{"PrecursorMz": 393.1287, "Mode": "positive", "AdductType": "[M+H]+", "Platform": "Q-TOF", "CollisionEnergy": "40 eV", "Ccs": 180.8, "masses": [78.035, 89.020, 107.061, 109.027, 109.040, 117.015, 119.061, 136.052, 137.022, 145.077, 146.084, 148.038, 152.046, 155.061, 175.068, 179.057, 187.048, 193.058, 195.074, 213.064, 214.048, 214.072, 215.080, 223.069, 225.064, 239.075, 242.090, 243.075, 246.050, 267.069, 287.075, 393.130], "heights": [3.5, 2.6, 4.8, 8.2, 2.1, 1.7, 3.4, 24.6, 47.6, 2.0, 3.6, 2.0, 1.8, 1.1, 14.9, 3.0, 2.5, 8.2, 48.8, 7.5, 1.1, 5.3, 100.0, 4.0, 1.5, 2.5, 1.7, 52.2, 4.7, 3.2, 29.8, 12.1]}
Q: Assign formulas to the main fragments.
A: 287.075 C11H10F3N4O2+, 267.069 C11H9F2N4O2+, 215.080 C10H10F3N2+, 214.072 C10H8N5O+, 213.064 C10H8F3N2+, 193.058 C7H8F3N2O+, 109.027 C4H4F3+, 107.061 C6H7N2+
Q: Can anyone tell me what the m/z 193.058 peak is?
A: C7H8F3N2O+
Q: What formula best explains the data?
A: C17H15F3N6O2
Q: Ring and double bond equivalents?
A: 12
Q: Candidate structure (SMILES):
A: COc1cc(-c2noc(C3(C(F)(F)F)CCN(c4ccccn4)C3)n2)ncn1
Q: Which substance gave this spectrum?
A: 4-methoxy-6-{5-[1-(pyridin-2-yl)-3-(trifluoromethyl)pyrrolidin-3-yl]-1,2,4-oxadiazol-3-yl}pyrimidine
